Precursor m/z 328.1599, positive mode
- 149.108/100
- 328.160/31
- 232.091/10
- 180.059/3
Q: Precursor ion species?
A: [M+H]+
Q: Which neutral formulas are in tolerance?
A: C14H22FN5OS (-0.9 ppm), C17H21N5S (+2.6 ppm), C10H26N5O3PS (+9.9 ppm); 35 CHNOPSFCl formulas within 10 ppm
Q: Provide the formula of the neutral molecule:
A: C17H21N5S
Q: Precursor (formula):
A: C17H22N5S+
Q: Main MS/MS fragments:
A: 232.091 C12H14N3S+; 180.059 C8H10N3S+; 149.108 C9H13N2+
Q: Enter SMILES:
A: CCc1nc(N2CCCC2c2nc(C)c(C)[nH]2)c2ccsc2n1
Q: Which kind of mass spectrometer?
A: Bruker timsTOF Pro 2
Q: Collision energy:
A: 20 eV
Q: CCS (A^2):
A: 178.5
